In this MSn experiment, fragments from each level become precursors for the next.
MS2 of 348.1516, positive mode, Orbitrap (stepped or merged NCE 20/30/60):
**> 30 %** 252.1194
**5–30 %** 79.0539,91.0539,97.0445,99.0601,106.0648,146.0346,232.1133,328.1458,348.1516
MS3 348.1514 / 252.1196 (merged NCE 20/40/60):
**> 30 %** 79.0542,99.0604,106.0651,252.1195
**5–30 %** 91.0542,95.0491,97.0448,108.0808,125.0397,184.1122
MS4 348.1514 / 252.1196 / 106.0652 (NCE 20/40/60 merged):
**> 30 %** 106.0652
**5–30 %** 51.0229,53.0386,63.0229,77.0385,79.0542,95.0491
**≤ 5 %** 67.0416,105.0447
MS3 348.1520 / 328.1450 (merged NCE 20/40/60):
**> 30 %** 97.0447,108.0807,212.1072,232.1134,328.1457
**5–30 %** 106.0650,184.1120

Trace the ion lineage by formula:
C18H20F2N3O2+, minus C4H4N2O gives C14H16F2NO+, minus C7H8F2O gives C7H8N+
C18H20F2N3O2+, minus FH gives C18H19FN3O2+
Ionized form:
[M+H]+
Proposed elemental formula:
C18H19F2N3O2
Putative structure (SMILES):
O=C(Nc1cccc(Cn2cccnc2=O)c1)C1CCCC(F)(F)C1
